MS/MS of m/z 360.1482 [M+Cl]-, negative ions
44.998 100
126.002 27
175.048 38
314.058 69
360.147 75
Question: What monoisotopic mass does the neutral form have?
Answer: 325.1790
Question: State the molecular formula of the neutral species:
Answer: C19H23N3O2
Question: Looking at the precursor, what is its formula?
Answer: C19H23ClN3O2-
Question: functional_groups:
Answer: amide, tertiary amine, benzene ring, pyridine, pyrrolidine
Question: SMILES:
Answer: O=C(NCc1ccccc1)c1ccc(=O)n(CCN2CCCC2)c1
Question: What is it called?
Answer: N-BENZYL-6-OXO-1-[2-(PYRROLIDIN-1-YL)ETHYL]-1,6-DIHYDROPYRIDINE-3-CARBOXAMIDE
Question: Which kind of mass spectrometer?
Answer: Orbitrap ID-X
Question: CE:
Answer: NCE 15/20/60 merged
